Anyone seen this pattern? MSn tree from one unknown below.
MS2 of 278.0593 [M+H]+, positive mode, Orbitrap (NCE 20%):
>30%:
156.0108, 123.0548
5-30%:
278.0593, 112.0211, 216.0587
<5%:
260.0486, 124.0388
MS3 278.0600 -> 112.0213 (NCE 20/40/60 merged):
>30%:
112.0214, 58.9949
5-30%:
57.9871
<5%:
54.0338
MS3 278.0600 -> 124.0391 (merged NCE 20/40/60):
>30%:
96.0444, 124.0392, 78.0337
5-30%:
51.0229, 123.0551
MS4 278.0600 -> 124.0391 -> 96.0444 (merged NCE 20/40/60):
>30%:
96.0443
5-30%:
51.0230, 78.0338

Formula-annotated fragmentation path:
C12H12N3O3S+ -(C7H6N2O3)-> C5H6NS+
Give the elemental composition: C12H11N3O3S. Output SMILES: O=C(O)c1csc(CCNC(=O)c2ccccn2)n1.
